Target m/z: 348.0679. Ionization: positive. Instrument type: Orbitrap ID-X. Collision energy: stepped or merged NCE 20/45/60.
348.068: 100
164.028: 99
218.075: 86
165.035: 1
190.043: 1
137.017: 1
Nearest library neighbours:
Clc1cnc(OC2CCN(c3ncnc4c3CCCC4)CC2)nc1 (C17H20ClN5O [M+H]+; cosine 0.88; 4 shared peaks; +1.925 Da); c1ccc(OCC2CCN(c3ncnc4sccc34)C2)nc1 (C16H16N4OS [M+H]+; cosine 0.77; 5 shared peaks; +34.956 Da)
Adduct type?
[M+H]+
Exact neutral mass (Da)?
347.0608
Candidate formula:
C15H14ClN5OS
Report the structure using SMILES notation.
Clc1cnc(OC2CCN(c3nc4cnccc4s3)CC2)nc1
